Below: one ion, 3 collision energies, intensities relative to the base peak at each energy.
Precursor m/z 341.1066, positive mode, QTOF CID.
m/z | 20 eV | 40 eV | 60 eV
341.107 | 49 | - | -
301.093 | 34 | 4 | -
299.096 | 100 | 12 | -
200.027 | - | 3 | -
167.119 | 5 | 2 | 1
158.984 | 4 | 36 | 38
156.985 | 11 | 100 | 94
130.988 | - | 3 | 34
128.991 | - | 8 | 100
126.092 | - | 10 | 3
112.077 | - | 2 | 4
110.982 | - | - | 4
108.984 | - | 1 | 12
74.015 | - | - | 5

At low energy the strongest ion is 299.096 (C14H17ClFN2O2+), but at high energy 128.991 (C6H3ClF+) outgrows it.
1. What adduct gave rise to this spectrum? [M+H]+
2. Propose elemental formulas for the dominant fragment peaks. 299.096 C14H17ClFN2O2+, 156.985 C7H3ClFO+, 128.991 C6H3ClF+, 126.092 C7H12NO+, 108.984 C6H2Cl+
3. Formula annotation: C16H18ClFN2O3
4. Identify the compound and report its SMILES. CC(=O)N1CCOC2CCN(C(=O)c3cccc(F)c3Cl)CC21
